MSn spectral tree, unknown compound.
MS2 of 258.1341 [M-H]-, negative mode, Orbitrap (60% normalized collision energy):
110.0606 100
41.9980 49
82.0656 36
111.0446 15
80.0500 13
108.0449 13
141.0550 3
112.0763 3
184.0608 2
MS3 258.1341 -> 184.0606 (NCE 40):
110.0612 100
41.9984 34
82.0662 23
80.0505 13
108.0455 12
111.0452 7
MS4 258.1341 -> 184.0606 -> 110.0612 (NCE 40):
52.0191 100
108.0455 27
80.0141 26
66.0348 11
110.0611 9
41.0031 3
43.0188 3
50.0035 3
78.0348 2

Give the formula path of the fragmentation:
C12H20NO5- -(C4H10O)-> C8H10NO4- -(C2H2O3)-> C6H8NO-
Identify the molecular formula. C12H21NO5
Best-matching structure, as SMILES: CC(C)(C)OC(=O)NC(C(=O)O)C1CCOCC1
